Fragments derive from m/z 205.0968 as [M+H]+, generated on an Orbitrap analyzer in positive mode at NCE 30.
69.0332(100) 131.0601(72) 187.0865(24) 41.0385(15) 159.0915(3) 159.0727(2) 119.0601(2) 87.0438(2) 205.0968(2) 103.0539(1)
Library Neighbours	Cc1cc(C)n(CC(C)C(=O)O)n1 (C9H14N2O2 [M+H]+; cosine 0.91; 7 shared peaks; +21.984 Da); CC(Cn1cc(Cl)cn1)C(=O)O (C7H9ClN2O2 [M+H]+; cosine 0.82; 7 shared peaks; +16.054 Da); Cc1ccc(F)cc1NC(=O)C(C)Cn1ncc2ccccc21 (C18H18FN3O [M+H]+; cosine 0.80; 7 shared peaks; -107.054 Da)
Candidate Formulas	C11H12N2O2 (-1.7 ppm), C6H13ClN6 (+2.5 ppm), C6H12F4N2O (+4.6 ppm)
Formula	C11H12N2O2
Fragments	187.0865 C11H11N2O+, 159.0915 C10H11N2+, 131.0601 C8H7N2+, 69.0332 C4H5O+, 41.0385 C3H5+
Smiles	CC(Cn1ncc2ccccc21)C(=O)O
Name	3-(1H-indazol-1-yl)-2-methylpropanoic acid
